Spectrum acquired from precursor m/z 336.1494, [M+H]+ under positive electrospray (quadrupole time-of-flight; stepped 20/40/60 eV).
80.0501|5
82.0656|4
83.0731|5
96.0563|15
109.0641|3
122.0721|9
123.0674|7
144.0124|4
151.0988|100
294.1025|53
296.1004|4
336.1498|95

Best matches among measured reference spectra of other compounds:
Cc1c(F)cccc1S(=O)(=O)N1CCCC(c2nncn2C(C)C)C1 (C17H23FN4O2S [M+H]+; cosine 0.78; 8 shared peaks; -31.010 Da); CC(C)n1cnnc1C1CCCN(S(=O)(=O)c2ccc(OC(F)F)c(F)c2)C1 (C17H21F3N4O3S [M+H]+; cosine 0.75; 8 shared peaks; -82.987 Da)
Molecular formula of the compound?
C15H21N5O2S
Which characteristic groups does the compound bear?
sulfonamide; pyridine; piperidine
Suggested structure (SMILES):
CC(C)n1cnnc1C1CCCN(S(=O)(=O)c2cccnc2)C1
